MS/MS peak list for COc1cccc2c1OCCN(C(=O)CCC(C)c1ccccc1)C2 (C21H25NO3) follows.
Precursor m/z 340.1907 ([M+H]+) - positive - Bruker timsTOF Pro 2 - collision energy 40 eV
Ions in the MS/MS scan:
MID-SIZE PEAKS, 5 to 30%	105.034 [C7H5O+]; 105.070 [C8H9+]; 109.065 [C7H9O+]; 160.113 [C11H14N+]
BIG PEAKS, over 30%	91.055 [C7H7+]; 128.062 [C10H8+]; 137.060 [C8H9O2+]; 143.086 [C11H11+]; 161.097 [C11H13O+]; 180.102 [C10H14NO2+]; 204.139 [C13H18NO+]
